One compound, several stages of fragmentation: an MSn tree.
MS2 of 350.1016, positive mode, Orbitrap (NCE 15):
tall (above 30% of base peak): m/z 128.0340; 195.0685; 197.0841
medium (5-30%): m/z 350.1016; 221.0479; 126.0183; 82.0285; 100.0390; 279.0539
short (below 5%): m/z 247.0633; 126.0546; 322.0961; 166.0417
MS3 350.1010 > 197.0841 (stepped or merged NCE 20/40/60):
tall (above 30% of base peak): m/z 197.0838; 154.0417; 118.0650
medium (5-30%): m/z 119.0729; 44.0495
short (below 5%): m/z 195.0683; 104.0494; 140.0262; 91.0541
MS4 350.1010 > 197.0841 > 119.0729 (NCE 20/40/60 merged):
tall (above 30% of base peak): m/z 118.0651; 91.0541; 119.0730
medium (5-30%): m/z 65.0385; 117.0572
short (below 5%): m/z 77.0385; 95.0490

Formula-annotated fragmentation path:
C15H17ClN5O3+ -(C5H3N3O3)-> C10H14ClN2+ -(C2H5ClN)-> C8H9N+
- Note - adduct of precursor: [M+H]+
- What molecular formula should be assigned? C15H16ClN5O3
- Molecular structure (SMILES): O=C(O)Cn1cc(C(=O)N2CCN(c3cccc(Cl)c3)CC2)nn1
